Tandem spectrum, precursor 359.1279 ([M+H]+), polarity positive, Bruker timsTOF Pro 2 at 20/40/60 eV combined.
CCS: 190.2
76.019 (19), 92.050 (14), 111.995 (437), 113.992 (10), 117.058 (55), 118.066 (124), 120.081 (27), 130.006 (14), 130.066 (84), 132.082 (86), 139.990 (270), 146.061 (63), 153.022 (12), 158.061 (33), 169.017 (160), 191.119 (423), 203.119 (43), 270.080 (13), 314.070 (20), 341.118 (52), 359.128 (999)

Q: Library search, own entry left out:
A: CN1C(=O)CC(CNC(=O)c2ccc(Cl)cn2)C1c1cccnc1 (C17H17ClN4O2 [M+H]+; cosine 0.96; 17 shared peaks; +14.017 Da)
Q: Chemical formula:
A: C18H19ClN4O2
Q: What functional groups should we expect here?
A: amide, lactam, pyridine, aryl chloride
Q: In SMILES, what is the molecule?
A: c1ccncc1C1C(CNC(=O)c2ccc(Cl)cn2)CC(=O)N1CC
